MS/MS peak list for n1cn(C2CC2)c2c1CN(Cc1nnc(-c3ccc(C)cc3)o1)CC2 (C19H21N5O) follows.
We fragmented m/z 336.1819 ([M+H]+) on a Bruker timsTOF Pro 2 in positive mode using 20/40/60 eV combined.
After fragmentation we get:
small peaks [<5%]: [91.0551 94.0530 119.0496 149.1081]
mid-size peaks [5-30%]: [147.0921]
big peaks [>30%]: [135.0920 176.1186 336.1824]
